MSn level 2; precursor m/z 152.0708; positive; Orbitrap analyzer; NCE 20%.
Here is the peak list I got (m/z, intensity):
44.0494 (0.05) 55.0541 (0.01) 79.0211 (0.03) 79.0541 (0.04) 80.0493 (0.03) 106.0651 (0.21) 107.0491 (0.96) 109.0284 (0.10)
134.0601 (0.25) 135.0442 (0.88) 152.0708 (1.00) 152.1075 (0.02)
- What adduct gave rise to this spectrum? [M+H-H2O]+
- Formula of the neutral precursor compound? C8H11NO3
- Identify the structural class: Phenols / Benzenediols
- Functional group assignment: phenol, alcohol, primary amine, benzene ring
- Annotated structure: c1cc(O)c(O)cc1C(O)CN
- What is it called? norepinephrine
- Taxa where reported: Vicia faba, Portulaca oleracea, Homo sapiens, Portulaca grandiflora
